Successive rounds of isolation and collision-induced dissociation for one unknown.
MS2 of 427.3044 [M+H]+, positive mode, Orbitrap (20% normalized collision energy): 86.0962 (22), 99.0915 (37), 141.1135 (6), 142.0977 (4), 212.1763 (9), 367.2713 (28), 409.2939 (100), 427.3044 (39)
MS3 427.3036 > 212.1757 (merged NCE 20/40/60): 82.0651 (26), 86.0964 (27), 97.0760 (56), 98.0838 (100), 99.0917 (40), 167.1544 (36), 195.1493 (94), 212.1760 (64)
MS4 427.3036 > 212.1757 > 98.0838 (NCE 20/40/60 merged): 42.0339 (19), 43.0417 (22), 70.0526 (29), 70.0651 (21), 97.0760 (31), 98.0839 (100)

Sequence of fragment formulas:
C20H39N6O4+ -(C9H17N3O3)-> C11H22N3O+ -(C6H12NO)-> C5H10N2+
Proposed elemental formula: C20H38N6O4. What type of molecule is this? Organic acids and derivatives > Carboxylic acids and derivatives > Amino acids, peptides, and analogues. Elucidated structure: CC(=O)NC(CC(C)C)C(=O)NC(CC(C)C)C(=O)NC(C=O)CCCN=C(N)N. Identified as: Leupeptin. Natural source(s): Streptomyces exfoliatus, Streptomyces roseus, Streptomyces mobaraensis and others.
